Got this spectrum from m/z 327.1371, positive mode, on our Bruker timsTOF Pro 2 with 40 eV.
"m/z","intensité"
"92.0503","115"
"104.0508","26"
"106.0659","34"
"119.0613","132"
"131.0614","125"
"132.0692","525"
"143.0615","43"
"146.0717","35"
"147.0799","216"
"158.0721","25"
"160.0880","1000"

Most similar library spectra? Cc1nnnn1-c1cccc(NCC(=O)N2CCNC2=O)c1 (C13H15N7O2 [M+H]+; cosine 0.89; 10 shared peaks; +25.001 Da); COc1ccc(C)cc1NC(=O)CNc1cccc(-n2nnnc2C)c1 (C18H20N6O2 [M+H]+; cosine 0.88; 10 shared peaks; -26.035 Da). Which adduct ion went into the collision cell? [M+H]+. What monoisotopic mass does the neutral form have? 326.1291. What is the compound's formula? C16H15FN6O. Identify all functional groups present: amide; aniline nitrogen; benzene ring; aryl fluoride. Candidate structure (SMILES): Cc1nnnn1-c1cccc(NCC(=O)Nc2ccccc2F)c1.
